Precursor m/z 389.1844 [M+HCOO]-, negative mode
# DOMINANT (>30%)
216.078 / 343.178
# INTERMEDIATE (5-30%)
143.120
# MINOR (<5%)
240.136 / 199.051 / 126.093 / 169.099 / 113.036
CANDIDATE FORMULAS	C17H32Cl2F2 (+3.7 ppm), C18H24N4O3 (+3.9 ppm), C23H24N2O (-7.7 ppm); 42 CHNOPSFCl formulas within 10 ppm
FORMULA	C18H24N4O3
SMILES	CCC(C)NC(=O)CCNC(=O)NCc1cc(-c2ccccc2)no1
NAME	N-(butan-2-yl)-3-({[(3-phenyl-1,2-oxazol-5-yl)methyl]carbamoyl}amino)propanamide
INSTRUMENT	Bruker timsTOF Pro 2
COLLISION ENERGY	20 eV
CCS	195.9
